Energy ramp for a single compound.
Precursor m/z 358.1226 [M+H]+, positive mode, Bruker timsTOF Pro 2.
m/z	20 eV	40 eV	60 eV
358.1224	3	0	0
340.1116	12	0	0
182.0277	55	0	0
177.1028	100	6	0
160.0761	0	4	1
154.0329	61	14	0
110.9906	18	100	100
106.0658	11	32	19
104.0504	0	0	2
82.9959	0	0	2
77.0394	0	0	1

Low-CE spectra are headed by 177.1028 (C10H13N2O+); high-CE spectra are headed by 110.9906 (C5H3OS+).
Which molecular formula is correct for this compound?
C18H19N3O3S
Output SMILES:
CC(NC(=O)c1cccs1)C(=O)NC1CCN(c2ccccc2)C1=O
